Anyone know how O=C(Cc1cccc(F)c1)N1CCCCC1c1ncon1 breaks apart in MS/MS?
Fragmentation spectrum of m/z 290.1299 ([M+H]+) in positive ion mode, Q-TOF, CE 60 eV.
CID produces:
109.0454|1.00 [C7H6F+]; 84.0816|0.58 [C5H10N+]; 83.0300|0.21; 89.0393|0.02
CCS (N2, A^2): 163.7
